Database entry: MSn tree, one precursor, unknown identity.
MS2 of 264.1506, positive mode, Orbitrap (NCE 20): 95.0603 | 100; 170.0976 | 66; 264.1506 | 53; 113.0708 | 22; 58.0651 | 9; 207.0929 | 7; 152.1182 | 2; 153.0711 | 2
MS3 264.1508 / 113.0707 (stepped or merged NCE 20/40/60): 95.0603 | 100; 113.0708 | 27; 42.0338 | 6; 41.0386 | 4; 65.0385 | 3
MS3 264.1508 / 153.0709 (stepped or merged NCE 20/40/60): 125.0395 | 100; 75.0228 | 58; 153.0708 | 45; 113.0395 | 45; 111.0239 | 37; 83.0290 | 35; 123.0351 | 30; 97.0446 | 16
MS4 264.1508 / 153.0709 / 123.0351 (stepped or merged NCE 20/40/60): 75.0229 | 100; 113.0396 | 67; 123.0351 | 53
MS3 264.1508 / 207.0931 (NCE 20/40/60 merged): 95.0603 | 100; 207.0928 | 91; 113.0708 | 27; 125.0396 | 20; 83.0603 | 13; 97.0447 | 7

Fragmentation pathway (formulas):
C14H19FN3O+, minus C5H9N3 gives C9H10FO+
Fragmented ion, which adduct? [M+H]+
Formula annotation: C14H18FN3O
Predicted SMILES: n1[nH]c(C)cc1CNC(C)COc1ccc(F)cc1
